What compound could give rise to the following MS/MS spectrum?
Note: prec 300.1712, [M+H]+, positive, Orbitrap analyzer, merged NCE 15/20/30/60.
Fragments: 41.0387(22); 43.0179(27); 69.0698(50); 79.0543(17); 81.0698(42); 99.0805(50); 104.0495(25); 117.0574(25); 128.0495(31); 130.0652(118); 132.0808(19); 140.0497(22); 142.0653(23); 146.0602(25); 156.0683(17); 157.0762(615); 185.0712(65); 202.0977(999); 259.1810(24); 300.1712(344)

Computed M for [M+H]+: 300.1712 - 1.0073 = 299.1639
Formula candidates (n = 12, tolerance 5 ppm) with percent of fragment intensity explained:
C10H21N9S -0.5 ppm, 14%
C9H23ClFN7O +0.9 ppm, 55%
C8H23FN7O2P +1.5 ppm, 96%
C17H21N3O2 +1.8 ppm, 99%
C14H22FN3O3 -2.0 ppm, 13%
Formula C17H21N3O2 matches the most product ion signal (+1.8 ppm, 9 rings plus double bonds).
Assigned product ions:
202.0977 C11H12N3O+, loss of C6H10O
185.0712 C11H9N2O+, loss of C6H13NO
157.0762 C10H9N2+, loss of C7H13NO2
128.0495 C9H6N+, loss of C8H16N2O2
99.0805 C6H11O+, loss of C11H11N3O
81.0698 C6H9+, loss of C11H13N3O2
69.0698 C5H9+, loss of C12H13N3O2
Matched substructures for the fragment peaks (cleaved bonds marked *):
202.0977 *NC(=O)Cc1cnn(-c2ccccc2)c1
185.0712 *C(=O)Cc1cnn(-c2ccccc2)c1
157.0762 *Cc1cnn(-c2ccccc2)c1
99.0805 *C1(C)CCOCC1
ID: c1cccc(-n2cc(CC(=O)NC3(C)CCOCC3)cn2)c1  FORMULA: C17H21N3O2
